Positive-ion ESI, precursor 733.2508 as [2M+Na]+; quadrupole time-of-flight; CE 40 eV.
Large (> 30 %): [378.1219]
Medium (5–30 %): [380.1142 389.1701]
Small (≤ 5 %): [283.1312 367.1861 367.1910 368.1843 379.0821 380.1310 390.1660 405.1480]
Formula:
C14H21N5O4S
Compute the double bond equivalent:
7
